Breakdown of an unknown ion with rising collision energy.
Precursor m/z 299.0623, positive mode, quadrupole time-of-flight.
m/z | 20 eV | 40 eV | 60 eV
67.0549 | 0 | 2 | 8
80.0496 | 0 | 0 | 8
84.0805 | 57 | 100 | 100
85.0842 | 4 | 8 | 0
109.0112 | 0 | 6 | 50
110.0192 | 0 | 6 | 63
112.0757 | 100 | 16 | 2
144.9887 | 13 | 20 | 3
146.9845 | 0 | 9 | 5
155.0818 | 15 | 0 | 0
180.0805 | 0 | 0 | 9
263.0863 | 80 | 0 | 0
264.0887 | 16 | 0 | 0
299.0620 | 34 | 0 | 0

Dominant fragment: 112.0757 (C6H10NO+) at low energy, 84.0805 (C5H10N+) at high energy.
1. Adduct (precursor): [M+H-NH3]+
2. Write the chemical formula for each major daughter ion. 263.0863 C13H15N2O2S+, 155.0818 C7H11N2O2+, 144.9887 C6H6ClS+, 112.0757 C6H10NO+, 110.0192 C6H6S+, 109.0112 C6H5S+, 84.0805 C5H10N+
3. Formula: C13H18ClN3O2S
4. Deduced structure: c1(CCNC(=O)C2CCCN(C(N)=O)C2)ccc(Cl)s1
